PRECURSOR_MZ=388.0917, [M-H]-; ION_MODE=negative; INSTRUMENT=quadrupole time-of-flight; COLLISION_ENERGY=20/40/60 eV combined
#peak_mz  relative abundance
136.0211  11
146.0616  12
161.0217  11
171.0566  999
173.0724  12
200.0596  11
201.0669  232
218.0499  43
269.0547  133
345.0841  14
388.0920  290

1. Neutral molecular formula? C19H14F3N3O3
2. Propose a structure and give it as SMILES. O=C(NCc1ccc(OC(F)F)c(F)c1)c1ccc(=O)n(-c2ccccc2)n1
3. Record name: N-{[4-(difluoromethoxy)-3-fluorophenyl]methyl}-6-oxo-1-phenyl-1,6-dihydropyridazine-3-carboxamide
